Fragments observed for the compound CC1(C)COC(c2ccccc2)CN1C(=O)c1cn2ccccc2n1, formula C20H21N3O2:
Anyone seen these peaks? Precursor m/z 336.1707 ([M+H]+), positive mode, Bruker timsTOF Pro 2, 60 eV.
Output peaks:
MZ=90.035|INT=28.0  MZ=103.055|INT=2.1(C8H7+)  MZ=117.045|INT=75.8(C7H5N2+)  MZ=145.040|INT=100.0(C8H5N2O+).
CCS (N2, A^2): 176.9
